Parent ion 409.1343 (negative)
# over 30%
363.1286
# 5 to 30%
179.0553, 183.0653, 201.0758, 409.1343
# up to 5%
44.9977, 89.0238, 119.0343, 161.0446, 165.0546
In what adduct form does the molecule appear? [M+HCOO]-
Formula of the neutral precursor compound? C15H24O10
Top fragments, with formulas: 363.1286 C15H23O10-; 201.0758 C9H13O5-; 183.0653 C9H11O4-; 179.0553 C6H11O6-
From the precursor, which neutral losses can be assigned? CH2O2 (formic acid from the adduct) to 363.1286
Identify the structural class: Terpene glycosides
Origin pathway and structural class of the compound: Terpenoids; Monoterpenoids
Tentative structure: CC1(O)CC(O)C2(O)C=COC(OC3OC(CO)C(O)C(O)C3O)C12
Library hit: Harpagide
Instrument: Orbitrap ID-X
CE: NCE 15%
